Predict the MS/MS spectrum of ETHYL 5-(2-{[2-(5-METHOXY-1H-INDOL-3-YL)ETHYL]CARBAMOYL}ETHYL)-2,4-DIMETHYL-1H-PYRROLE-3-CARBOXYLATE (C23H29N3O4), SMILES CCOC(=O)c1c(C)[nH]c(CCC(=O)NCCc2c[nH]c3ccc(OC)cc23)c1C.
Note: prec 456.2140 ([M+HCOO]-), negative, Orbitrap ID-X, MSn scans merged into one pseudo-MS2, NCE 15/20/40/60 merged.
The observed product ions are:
120.0818 | 16 "C8H10N-"; 144.0453 | 23 "C9H6NO-"; 148.0766 | 19 "C9H10NO-"; 216.0898 | 12 "C12H12N2O2-"; 231.1136 | 11 "C13H15N2O2-"; 237.1237 | 15 "C12H17N2O3-"; 364.1666 | 48 "C21H22N3O3-"; 410.2084 | 100 "C23H28N3O4-"
